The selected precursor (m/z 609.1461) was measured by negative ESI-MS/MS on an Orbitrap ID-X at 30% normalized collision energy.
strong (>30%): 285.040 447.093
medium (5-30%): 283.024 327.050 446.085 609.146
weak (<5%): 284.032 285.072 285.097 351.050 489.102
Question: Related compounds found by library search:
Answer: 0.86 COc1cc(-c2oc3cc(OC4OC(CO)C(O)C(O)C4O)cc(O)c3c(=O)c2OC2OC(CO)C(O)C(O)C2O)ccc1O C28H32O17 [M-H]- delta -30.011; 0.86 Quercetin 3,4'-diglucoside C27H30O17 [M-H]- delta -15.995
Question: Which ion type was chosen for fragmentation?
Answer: [M-H]-
Question: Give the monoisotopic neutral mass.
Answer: 610.1534
Question: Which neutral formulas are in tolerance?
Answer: C27H30O16 (0.0 ppm), C23H38Cl2F6O3S2 (-1.6 ppm), C17H36FO20P (+2.0 ppm), C35H23ClN6O3 (+2.2 ppm), C21H39O14PS2 (+2.4 ppm); 504 CHNOPSFCl formulas within 5 ppm
Question: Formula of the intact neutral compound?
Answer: C27H30O16
Question: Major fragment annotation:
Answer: 447.093 C21H19O11-, 446.085 C21H18O11-, 327.050 C17H11O7-, 285.040 C15H9O6-, 283.024 C15H7O6-
Question: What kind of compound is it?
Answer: Phenylpropanoids and polyketides > Flavonoids
Question: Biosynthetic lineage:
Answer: Shikimates and Phenylpropanoids / Flavonoids / Flavonols
Question: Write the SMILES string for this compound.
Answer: O=c1c(OC2OC(CO)C(O)C(O)C2O)c(-c2ccc(O)cc2)oc2cc(OC3OC(CO)C(O)C(O)C3O)cc(O)c12
Question: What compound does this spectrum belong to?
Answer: Kaempferol 3,7-diglucoside
Question: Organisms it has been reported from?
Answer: Vicia faba, Trigonella foenum-graecum, Wisteria floribunda and others
